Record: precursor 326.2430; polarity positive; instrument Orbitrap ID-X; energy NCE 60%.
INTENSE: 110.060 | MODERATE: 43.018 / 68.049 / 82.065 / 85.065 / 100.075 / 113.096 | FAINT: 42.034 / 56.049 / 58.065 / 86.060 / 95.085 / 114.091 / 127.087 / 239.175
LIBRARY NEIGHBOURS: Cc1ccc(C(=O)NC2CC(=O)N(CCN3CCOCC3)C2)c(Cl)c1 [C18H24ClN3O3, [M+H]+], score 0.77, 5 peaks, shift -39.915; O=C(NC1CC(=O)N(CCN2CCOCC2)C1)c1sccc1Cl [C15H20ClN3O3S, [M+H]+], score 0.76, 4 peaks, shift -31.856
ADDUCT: [M+H]+
CANDIDATE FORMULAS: C11H32N7O2P (+0.7 ppm), C15H33F2N3S (-1.9 ppm), C17H31N3O3 (-2.5 ppm), C17H34ClF2N (+2.9 ppm), C10H31N9OS (-4.6 ppm); 7 CHNOPSFCl formulas within 5 ppm
FORMULA: C17H31N3O3
DIAGNOSTIC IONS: 100.075 = methylene-morpholinium
SMILES: CC(NC1CC(=O)N(CCN2CCOCC2)C1)C1(C)CCCO1
